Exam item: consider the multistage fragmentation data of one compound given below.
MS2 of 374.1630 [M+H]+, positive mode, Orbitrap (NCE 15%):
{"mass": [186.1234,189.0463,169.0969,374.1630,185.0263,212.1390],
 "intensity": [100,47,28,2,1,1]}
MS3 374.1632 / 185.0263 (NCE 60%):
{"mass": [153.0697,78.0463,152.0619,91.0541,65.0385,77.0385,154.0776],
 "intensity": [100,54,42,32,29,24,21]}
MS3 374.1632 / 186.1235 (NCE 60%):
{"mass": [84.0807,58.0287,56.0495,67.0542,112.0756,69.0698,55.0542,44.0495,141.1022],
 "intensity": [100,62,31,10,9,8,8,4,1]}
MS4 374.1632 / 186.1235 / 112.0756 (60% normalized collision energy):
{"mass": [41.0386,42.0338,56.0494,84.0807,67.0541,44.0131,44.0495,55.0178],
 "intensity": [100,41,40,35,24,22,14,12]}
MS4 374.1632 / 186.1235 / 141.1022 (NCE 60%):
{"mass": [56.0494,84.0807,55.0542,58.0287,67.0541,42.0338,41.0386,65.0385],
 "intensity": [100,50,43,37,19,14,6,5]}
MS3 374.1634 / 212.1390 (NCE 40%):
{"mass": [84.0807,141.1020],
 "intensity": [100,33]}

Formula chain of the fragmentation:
C20H25ClN3O2+, minus C12H9Cl gives C8H16N3O2+, minus C2H6N2O gives C6H10NO+
C20H25ClN3O2+, minus C12H9Cl gives C8H16N3O2+, minus CH3NO gives C7H13N2O+
C20H25ClN3O2+, minus C10H7Cl gives C10H18N3O2+
Question: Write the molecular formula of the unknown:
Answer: C20H24ClN3O2
Question: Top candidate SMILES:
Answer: CNC(=O)C1CCCN(C(=O)NC(C)c2ccc(Cl)c3ccccc23)C1
